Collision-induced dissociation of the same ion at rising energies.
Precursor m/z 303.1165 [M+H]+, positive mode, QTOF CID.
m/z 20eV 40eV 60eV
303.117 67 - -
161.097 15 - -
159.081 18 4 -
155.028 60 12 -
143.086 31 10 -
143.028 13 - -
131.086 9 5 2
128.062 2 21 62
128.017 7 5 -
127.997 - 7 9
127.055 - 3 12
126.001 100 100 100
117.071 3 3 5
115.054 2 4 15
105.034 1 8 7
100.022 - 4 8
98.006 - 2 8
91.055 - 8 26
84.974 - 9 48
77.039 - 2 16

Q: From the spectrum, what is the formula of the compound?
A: C16H18N2O2S
Q: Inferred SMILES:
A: Cc1nscc1C(=O)NCC1CCOC1c1ccccc1
